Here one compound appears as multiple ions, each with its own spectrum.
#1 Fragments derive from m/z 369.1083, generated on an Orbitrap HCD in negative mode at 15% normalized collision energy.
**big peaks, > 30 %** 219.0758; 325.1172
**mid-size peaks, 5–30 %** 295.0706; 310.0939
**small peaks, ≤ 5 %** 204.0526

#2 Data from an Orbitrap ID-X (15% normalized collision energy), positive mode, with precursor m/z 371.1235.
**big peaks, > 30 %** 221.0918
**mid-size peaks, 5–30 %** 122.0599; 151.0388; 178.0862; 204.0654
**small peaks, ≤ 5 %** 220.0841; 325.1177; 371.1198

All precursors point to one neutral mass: 370.1156 from 369.1083 as [M-H]-, 370.1162 from 371.1235 as [M+H]+.
Top-ranked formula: C19H18N2O6. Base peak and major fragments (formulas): from the [M+H]+ precursor, 221.0918 C11H13N2O3+; 204.0654 C11H10NO3+; 178.0862 C10H12NO2+; 151.0388 C8H7O3+; 122.0599 C7H8NO+. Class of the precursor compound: Organic acids and derivatives / Carboxylic acids and derivatives. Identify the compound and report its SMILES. COc1ccc(OC)c2[nH]c(C(=O)NC(C(=O)O)c3ccc(O)cc3)cc12.
